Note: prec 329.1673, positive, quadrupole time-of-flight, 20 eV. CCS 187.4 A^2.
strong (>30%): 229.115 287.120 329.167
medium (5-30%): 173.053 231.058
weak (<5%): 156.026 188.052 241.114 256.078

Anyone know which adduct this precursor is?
[M+H]+
Formulas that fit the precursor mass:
C16H22F2N2O3 (+0.5 ppm), C10H24N4O8 (+1.9 ppm), C12H21FN8S (+1.9 ppm), C24H21F (-8.2 ppm); 42 CHNOPSFCl formulas within 10 ppm
Top-ranked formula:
C16H22F2N2O3
Notes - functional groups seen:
amide, benzene ring, aryl fluoride
What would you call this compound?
3,5-difluoro-N-(2-methylpropyl)-4-[2-(propan-2-yloxy)acetamido]benzamide
Output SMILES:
CC(C)CNC(=O)c1cc(F)c(NC(=O)COC(C)C)c(F)c1
